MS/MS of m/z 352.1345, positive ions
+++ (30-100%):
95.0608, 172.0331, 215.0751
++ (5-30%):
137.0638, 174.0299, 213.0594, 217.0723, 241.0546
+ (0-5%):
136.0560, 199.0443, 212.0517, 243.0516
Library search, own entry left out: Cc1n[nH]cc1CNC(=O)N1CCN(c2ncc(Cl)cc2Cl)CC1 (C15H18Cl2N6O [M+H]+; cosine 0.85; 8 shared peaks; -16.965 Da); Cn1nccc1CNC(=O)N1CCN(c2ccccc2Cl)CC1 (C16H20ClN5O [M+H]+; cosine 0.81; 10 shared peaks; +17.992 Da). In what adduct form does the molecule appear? [M+H]+. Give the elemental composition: C16H19ClFN5O. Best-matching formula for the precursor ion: C16H20ClFN5O+. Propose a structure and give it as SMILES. Clc1cc(F)ccc1N1CCN(C(=O)NCc2cc(C)[nH]n2)CC1. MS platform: Bruker timsTOF Pro 2. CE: 40 eV. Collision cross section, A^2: 186.5.
